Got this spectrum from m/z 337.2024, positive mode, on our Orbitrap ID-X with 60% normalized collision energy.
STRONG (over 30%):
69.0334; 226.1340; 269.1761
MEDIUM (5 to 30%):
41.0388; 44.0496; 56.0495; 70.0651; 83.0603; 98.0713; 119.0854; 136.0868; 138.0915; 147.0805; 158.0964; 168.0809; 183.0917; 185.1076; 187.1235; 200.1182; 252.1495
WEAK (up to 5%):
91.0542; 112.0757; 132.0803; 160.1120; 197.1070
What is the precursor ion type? [M+H]+. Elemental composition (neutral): C20H24N4O. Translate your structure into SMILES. n1nc(-c2ccc(C)cc2C)ccc1N1CCN(C(=O)C2CC2)CC1.
